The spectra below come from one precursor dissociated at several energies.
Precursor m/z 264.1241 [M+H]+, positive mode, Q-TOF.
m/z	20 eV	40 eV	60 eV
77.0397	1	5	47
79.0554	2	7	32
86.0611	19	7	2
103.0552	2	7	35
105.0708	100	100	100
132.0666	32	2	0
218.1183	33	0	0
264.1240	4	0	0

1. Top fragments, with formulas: 218.1183 C13H16NO2+, 132.0666 C5H10NO3+, 105.0708 C8H9+, 103.0552 C8H7+, 86.0611 C4H8NO+, 79.0554 C6H7+, 77.0397 C6H5+
2. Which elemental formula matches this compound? C14H17NO4
3. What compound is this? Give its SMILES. N(C(=O)C(C)c1ccccc1)C1CCOC1C(=O)O
